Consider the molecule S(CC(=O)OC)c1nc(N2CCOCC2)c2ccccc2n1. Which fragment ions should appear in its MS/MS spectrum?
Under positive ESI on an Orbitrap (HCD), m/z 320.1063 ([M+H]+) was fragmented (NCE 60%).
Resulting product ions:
- Tall [30-100%]: 260.0850 / 232.1081 / 175.0325 / 170.0714
- Medium [5-30%]: 214.0976 / 184.0870 / 169.0761 / 157.0761 / 148.0215 / 145.0760 / 143.0604 / 131.0603 / 117.0573 / 116.0495 / 86.0599 / 56.0494
